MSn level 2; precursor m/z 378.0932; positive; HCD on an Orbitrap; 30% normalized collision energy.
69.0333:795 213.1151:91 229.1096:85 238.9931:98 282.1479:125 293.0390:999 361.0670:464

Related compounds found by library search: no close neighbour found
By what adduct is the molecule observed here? [M+H]+
Monoisotopic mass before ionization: 377.0851
Give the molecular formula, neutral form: C16H20BrN5O
Which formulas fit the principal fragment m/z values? 361.0670 C16H18BrN4O+; 282.1479 C16H18N4O+; 238.9931 C8H8BrN4+; 229.1096 C12H13N4O+; 69.0333 C4H5O+
Predicted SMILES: c1(N2CCCC(N)C2)c(Br)cnc2[nH]cc(NC(=O)C3CC3)c12
